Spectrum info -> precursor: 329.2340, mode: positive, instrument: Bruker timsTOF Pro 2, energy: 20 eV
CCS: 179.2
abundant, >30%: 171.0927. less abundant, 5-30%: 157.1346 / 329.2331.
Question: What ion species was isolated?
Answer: [M+H]+
Question: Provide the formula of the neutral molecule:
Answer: C19H28N4O
Question: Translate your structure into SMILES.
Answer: C(CC)(CO)N1CCN(Cc2cn(C)nc2-c2ccccc2)CC1
